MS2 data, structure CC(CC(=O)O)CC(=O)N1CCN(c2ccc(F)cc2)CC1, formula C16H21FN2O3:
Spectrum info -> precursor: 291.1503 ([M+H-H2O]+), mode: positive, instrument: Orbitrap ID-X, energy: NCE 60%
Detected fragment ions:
**High** 138.071 [C8H9FN+] 181.113 [C10H14FN2+] 55.054 [C4H7+] 164.087 [C10H11FN+] 165.082 [C9H10FN2+] 70.028 [C3H4NO+] 207.093 [C11H12FN2O+] 136.055 [C8H7FN+]
